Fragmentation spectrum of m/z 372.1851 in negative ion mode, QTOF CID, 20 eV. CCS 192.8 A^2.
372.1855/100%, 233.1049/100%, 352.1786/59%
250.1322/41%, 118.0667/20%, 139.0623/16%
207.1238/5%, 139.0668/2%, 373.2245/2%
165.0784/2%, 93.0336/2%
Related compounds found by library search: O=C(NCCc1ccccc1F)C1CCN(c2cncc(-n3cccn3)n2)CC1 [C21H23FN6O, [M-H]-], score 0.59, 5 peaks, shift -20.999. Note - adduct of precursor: [M-H]-. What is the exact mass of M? 373.1914. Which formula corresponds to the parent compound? C19H24FN5O2. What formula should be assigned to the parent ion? C19H23FN5O2-. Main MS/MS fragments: 352.1786 C19H22N5O2-, 250.1322 C11H16N5O2-, 233.1049 C11H13N4O2-. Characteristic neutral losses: FH (hydrogen fluoride) to 352.1786. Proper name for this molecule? N-[2-(2-fluorophenyl)ethyl]-1-[2-(1H-1,2,4-triazol-1-yl)propanoyl]piperidine-4-carboxamide. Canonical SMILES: CC(C(=O)N1CCC(C(=O)NCCc2ccccc2F)CC1)n1cncn1.
